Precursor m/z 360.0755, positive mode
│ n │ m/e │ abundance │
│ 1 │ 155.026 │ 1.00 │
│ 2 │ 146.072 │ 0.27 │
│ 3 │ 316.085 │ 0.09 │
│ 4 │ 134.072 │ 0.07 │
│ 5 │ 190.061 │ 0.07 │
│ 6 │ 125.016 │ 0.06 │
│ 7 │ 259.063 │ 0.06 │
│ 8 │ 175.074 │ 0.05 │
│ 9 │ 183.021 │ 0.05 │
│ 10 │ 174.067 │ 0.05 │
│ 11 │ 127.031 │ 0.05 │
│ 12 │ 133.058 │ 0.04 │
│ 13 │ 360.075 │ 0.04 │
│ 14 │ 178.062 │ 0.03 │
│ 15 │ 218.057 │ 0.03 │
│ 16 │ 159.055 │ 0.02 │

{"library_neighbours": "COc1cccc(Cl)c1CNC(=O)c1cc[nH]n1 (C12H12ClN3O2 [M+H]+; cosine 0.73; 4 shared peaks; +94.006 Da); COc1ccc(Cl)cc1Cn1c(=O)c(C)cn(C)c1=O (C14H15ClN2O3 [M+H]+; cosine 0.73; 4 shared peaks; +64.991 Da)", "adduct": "[M+H]+", "candidate_formulas": "C17H14ClN3O4 (+2.6 ppm), C16H14F4NO2P (-4.5 ppm), C17H15Cl2N5 (-6.2 ppm); 120 CHNOPSFCl formulas within 10 ppm", "formula": "C17H14ClN3O4", "fragments": "316.085 C16H15ClN3O2+, 155.026 C8H8ClO+, 134.072 C7H8N3+", "groups": "amide, benzene ring, aryl chloride", "smiles": "Cc1c(Cl)cccc1OCC(=O)Nc1cccc(-c2noc(=O)[nH]2)c1", "instrument": "Bruker timsTOF Pro 2", "collision_energy": "20 eV", "ccs": "208.2"}
